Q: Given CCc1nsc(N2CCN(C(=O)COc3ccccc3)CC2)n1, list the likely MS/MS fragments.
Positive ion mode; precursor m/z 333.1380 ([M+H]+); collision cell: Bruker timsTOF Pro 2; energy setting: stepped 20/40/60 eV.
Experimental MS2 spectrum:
>30%: [333.1388 [C16H21N4O2S+]]
5-30%: [77.0395 [C6H5+],107.0498 [C7H7O+],142.0440 [C5H8N3S+],156.0594 [C6H10N3S+],199.1017 [C8H15N4S+],155.0517,79.0551 [C6H7+]]
<5%: [100.0095 [C3H4N2S+],211.1021 [C9H15N4S+],154.0441 [C6H8N3S+],305.1438 [C15H21N4OS+]]
